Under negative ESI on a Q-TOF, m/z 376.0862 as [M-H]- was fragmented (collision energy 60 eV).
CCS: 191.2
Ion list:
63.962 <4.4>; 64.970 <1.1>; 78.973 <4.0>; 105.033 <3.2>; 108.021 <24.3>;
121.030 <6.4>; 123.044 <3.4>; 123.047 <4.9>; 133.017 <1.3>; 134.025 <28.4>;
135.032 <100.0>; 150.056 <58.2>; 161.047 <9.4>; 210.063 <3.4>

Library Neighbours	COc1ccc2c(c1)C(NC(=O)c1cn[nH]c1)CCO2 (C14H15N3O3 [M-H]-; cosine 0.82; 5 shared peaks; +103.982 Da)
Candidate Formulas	C18H19NO6S (+0.4 ppm), C9H18F3N7O2S2 (+5.1 ppm), C17H20N3O3PS (-7.5 ppm), C12H17FN5O6P (+9.1 ppm), C19H17F2NO3S (+10.0 ppm); 130 CHNOPSFCl formulas within 10 ppm
Formula	C18H19NO6S
Fragments	150.056 C8H8NO2-; 123.044 C7H7O2-; 121.030 C7H5O2-; 108.021 C6H4O2-; 105.033 C7H5O-; 78.973 HNO2S-; 63.962 O2S-
Rdbe	10
Smiles	COc1cccc2c1OCCC2NS(=O)(=O)Cc1ccc(C(=O)O)cc1
